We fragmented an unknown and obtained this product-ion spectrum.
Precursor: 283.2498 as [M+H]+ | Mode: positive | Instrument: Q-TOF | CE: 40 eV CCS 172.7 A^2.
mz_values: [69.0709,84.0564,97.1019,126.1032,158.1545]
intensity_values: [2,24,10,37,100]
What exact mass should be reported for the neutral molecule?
282.2420
Seeing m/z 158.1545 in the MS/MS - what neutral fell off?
C6H11N3
MolecularFormula:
C15H30N4O
Proposed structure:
CCCn1c(C)nnc1CN(C)C(CO)CC(C)(C)C
